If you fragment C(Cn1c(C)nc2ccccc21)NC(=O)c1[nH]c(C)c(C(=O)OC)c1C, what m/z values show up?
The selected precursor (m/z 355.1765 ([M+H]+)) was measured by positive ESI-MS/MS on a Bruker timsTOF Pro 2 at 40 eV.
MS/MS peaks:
{"peakList": [[108.0810,0.03],[120.0445,0.04],[122.0605,0.08],[133.0765,0.15],[135.0918,0.03],[136.0758,0.02],[147.0561,0.04],[148.0398,0.07],[150.0555,0.03],[152.0709,0.06],[164.0945,0.03],[176.1187,0.03],[179.0824,0.07],[180.0663,0.63],[191.0823,0.19],[223.1082,1.00]]}
Ion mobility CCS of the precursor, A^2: 184.5
